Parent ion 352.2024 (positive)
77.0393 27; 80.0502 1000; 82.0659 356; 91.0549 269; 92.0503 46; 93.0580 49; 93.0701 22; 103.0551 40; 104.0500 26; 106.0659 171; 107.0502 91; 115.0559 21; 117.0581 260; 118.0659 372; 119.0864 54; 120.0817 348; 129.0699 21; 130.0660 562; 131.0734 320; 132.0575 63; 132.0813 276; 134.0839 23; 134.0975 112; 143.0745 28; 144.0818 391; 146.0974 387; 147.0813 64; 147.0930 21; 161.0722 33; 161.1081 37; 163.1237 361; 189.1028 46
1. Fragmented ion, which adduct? [M+H]+
2. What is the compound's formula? C21H25N3O2
3. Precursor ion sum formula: C21H26N3O2+
4. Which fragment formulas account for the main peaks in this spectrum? 146.0974 C10H12N+; 144.0818 C10H10N+; 130.0660 C9H8N+; 118.0659 C8H8N+; 80.0502 C5H6N+
5. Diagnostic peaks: 91.0549 = benzyl/tropylium
6. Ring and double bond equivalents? 11
7. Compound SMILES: O=C(NCC1CCOc2ccccc21)N1CCC(c2ccncc2)CC1
8. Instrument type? Bruker timsTOF Pro 2
9. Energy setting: 60 eV
10. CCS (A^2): 176.2
